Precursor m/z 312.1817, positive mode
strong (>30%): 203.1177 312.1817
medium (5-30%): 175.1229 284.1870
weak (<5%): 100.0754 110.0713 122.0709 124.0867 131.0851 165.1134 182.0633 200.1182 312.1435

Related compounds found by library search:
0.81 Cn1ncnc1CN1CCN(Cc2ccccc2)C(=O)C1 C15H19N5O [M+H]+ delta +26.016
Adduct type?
[M+H]+
Which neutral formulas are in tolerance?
C17H21N5O (-0.6 ppm), C14H30FNOS2 (-2.8 ppm), C12H21F4N5 (+3.6 ppm); 10 CHNOPSFCl formulas within 5 ppm
Provide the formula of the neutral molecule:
C17H21N5O
Label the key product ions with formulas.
284.1870 C16H22N5+; 203.1177 C12H15N2O+; 175.1229 C11H15N2+
SMILES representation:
O=C1CN(Cc2nnc3n2CCC3)CCN1Cc1ccccc1
Instrument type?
Orbitrap ID-X
Which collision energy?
20% (normalized)
